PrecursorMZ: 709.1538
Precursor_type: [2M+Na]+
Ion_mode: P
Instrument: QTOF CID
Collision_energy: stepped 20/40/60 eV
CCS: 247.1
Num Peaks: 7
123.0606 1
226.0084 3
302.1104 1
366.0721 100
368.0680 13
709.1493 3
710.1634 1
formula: C14H18FN3O2S2
smiles: Cc1ccc(CS(=O)(=O)Nc2nnc(C(C)(C)C)s2)c(F)c1
